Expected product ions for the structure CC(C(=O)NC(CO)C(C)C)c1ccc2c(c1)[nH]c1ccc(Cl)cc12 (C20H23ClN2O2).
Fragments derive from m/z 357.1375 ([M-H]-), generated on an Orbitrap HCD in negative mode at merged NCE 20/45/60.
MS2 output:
m/z | intensità | assegnazione
--- | --- | ---
41.9979 | 0.09 | CNO-
226.0411 | 0.07 | 
228.0568 | 0.21 | 
260.0463 | 0.19 | 
357.1358 | 1.00 | C20H22ClN2O2-
